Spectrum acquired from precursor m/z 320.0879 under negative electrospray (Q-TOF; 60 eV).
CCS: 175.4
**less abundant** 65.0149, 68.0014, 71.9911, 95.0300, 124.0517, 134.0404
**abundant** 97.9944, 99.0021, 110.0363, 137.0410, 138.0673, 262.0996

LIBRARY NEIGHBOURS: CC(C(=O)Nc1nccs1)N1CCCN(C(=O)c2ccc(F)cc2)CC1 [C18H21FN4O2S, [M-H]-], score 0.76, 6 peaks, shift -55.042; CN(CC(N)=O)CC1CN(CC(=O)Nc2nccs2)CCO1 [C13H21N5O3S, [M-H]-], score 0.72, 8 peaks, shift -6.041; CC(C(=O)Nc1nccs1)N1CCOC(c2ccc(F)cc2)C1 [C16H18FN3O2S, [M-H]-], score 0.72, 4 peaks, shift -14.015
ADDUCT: [M-H]-
FORMULA: C15H16FN3O2S
FRAGMENTS: 137.0410 C8H6FO-; 99.0021 C3H3N2S-; 97.9944 C3H2N2S-
RDBE: 9
GROUPS: amide; tertiary amine; benzene ring; morpholine; thiazole; aryl fluoride
SMILES: O=C(CN1CCOC(c2cccc(F)c2)C1)Nc1nccs1
NAME: 2-[2-(3-fluorophenyl)morpholin-4-yl]-N-(1,3-thiazol-2-yl)acetamide
